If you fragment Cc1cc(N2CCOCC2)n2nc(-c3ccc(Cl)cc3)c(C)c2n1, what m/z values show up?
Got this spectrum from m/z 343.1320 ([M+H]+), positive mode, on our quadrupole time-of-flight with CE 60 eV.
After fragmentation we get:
206.1297; 100 / 162.1034; 72 / 119.0610; 58 / 112.0761; 46 / 135.0919; 45 / 231.1248; 43 / 121.0766; 37 / 134.0721; 34 / 109.0762; 31 / 160.0879; 22 / 107.0610; 21 / 187.0982; 19 / 148.0872; 19 / 149.0157; 18 / 92.0499; 16 / 174.1027; 15 / 94.0654; 14 / 121.0636; 14 / 83.0612; 14 / 147.0794; 13
